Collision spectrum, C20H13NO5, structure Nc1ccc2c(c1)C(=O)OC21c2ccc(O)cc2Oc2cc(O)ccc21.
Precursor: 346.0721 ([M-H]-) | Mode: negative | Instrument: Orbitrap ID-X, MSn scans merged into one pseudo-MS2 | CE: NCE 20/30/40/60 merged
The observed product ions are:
mass       abundance
=====================
258.0914   188
260.0706   353
274.0863   50
299.0575   60
300.0653   583
301.0731   1000
302.0809   797
346.0702   631
